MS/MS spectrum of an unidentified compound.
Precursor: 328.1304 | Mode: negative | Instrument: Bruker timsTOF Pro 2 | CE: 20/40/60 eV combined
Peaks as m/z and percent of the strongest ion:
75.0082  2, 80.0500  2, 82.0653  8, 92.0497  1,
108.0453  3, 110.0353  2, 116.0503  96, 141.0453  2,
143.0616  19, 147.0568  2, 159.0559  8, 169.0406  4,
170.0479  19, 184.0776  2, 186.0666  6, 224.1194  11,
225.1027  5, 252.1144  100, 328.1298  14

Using [M-H]-, the arithmetic 328.1304 + 1.0073 gives 329.1377 Da for M.
Formula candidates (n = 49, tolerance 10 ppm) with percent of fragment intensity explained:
C17H19N3O4 +0.4 ppm, 100%
C18H15N7 -3.7 ppm, 99%
C15H16FN7O -7.2 ppm, 99%
Result: C17H19N3O4 explains the most MS/MS signal at +0.4 ppm, RDBE 10.
MS2 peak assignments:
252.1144 C15H14N3O-, loss of C2H4O3
225.1027 C14H13N2O-, loss of C3H5NO3
224.1194 C14H14N3-, loss of C3H4O4
186.0666 C10H8N3O-, loss of C7H10O3
169.0406 C10H5N2O-, loss of C7H13NO3
143.0616 C9H7N2-, loss of C8H11NO4
108.0453 C6H6NO-, loss of C11H12N2O3
82.0653 C5H8N-, loss of C12H10N2O4
Substructures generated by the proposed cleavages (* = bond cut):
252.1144 *CC1(*)CCCN1C(=O)c1ccnn1-c1ccccc1
186.0666 *N(*)C(=O)c1ccnn1-c1ccccc1
169.0406 *C(=O)c1ccnn1-c1ccccc1
143.0616 *c1ccnn1-c1ccccc1
Answer: 2-(methoxymethyl)-1-(1-phenyl-1H-pyrazole-5-carbonyl)pyrrolidine-2-carboxylic acid; C17H19N3O4; COCC1(C(=O)O)CCCN1C(=O)c1ccnn1-c1ccccc1
Positional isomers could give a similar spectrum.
